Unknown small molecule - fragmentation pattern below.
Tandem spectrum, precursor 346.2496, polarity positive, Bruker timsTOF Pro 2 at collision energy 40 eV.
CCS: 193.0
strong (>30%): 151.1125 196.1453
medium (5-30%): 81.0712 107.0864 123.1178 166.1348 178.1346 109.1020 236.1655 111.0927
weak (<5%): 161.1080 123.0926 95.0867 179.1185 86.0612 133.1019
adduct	[M+H]+
formula	C20H31N3O2
name	2-(4,4-dimethylcyclohexylidene)-N-[(2R,3S)-2-(1,3,5-trimethyl-1H-pyrazol-4-yl)oxolan-3-yl]acetamide
smiles	Cc1nn(C)c(C)c1C1OCCC1NC(=O)C=C1CCC(C)(C)CC1
